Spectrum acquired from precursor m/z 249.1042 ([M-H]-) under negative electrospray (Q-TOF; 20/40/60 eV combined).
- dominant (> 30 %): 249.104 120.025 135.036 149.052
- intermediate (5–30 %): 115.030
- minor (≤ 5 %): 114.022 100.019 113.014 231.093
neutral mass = 250.1118
precursor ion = C13H14FN2O2-
fragments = 149.052 C8H6FN2-; 135.036 C7H4FN2-; 120.025 C7H3FN-
formula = C13H15FN2O2
rdbe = 7
groups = alcohol, aniline nitrogen, nitrile, benzene ring, aryl fluoride
smiles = N#Cc1c(F)cccc1NCC1(O)CCOCC1
